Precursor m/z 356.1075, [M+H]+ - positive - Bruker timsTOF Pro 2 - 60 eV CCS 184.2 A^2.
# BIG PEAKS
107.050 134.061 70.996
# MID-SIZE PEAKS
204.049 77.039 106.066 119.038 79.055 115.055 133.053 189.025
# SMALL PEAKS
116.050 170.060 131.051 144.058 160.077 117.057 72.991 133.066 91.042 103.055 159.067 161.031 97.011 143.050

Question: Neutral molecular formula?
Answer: C18H17N3O3S
Question: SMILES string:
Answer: CNC(=O)c1ccc(=O)n(Cc2csc(-c3ccccc3OC)n2)c1
